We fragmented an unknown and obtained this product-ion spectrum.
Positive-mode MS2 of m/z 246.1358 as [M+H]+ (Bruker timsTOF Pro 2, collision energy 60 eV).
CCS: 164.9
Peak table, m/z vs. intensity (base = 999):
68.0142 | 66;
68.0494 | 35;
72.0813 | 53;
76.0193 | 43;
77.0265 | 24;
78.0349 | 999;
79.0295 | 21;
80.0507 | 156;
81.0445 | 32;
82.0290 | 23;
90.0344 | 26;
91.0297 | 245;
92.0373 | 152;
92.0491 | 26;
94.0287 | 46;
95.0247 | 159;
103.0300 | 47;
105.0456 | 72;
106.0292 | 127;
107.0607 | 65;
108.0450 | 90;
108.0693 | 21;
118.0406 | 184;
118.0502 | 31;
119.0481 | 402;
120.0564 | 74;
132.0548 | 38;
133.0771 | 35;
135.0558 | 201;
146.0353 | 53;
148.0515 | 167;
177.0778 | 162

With [M+H]+ as the ion type, we get M = 246.1358 - 1.0073 = 245.1285.
The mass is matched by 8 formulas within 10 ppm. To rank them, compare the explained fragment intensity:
C12H15N5O +3.5 ppm, 98%
C9H16FN5O2 -1.1 ppm, 53%
C10H20N3O2P -3.2 ppm, 51%
On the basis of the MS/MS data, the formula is C12H15N5O (+3.5 ppm; 8 rings and double bonds).
My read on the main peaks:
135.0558 C7H7N2O+, loss of C5H9N3
108.0450 C6H6NO+, loss of C6H10N4
107.0607 C6H7N2+, loss of C6H9N3O
106.0292 C6H4NO+, loss of C6H12N4
105.0456 C6H5N2+, loss of C6H11N3O
103.0300 C6H3N2+, loss of C6H13N3O
80.0507 C5H6N+, loss of C7H10N4O
78.0349 C5H4N+, loss of C7H12N4O
72.0813 C4H10N+, loss of C8H6N4O
Assign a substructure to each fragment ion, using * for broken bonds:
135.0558 *c1ccc(C(=O)N(*)C)cn1
108.0450 *C(=O)c1ccc(*)nc1
106.0292 *C(=O)c1ccc(*)nc1
80.0507 *c1ccc(*)nc1
Record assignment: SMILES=CC(C)N(C)C(=O)c1ccc(-n2cncn2)nc1; formula=C12H15N5O
